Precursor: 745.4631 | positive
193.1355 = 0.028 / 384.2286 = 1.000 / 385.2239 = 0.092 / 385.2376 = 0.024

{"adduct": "[2M+Na]+", "formula": "C20H31N3O3", "rdbe": "7", "smiles": "c1ccc(CN2CCCC(NC(=O)C(NC(=O)COC)C(C)C)C2)cc1", "instrument": "Bruker timsTOF Pro 2", "collision_energy": "stepped 20/40/60 eV", "ccs": "279.7"}
